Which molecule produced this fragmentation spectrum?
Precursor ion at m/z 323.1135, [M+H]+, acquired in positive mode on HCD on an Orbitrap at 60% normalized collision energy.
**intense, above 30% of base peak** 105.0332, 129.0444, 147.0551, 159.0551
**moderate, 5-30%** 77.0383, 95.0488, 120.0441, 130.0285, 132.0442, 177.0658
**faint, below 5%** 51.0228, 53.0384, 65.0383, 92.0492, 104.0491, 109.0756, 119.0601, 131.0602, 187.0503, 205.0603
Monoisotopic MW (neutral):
322.1066
Annotated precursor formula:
C17H15N4O3+
Propose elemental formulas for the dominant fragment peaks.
159.0551 C9H7N2O+; 129.0444 C8H5N2+; 105.0332 C7H5O+
Assign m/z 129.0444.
C8H5N2+
Which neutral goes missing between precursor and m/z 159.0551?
C8H8N2O2
Hallmark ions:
105.0332 = benzoyl, 77.0383 = phenyl
Elemental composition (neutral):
C17H14N4O3
How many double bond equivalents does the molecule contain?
13
Which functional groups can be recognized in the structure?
amide; benzene ring; pyrimidine
Proposed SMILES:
O=C(Cn1cnc2ccccc2c1=O)NNC(=O)c1ccccc1
